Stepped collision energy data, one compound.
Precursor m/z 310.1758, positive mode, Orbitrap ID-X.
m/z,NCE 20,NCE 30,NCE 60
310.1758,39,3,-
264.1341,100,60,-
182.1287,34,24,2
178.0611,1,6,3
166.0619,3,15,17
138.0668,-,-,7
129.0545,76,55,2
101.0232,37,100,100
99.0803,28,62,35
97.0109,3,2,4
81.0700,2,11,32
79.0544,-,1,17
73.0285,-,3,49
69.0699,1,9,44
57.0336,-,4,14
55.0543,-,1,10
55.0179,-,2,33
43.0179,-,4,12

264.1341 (C13H18N3O3+) is most intense at low collision energy but is overtaken by 101.0232 (C4H5O3+) at high collision energy.
- Which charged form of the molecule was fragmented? [M+H]+
- Determine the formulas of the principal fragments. 264.1341 C13H18N3O3+, 182.1287 C9H16N3O+, 166.0619 C7H8N3O2+, 129.0545 C6H9O3+, 101.0232 C4H5O3+, 99.0803 C6H11O+, 81.0700 C6H9+, 79.0544 C6H7+
- Write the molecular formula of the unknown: C15H23N3O4
- Identify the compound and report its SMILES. CCOC(=O)CCC(=O)Nc1cnn(CC2CCOCC2)c1
